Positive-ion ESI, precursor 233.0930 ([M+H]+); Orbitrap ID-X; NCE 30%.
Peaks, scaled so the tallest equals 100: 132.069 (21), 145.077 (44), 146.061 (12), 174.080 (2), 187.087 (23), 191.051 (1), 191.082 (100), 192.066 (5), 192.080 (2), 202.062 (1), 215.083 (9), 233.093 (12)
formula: C12H12N2O3
smiles: CC(=O)Nc1cccc2c1ccn2CC(=O)O
name: 2-(4-acetamido-1H-indol-1-yl)acetic acid
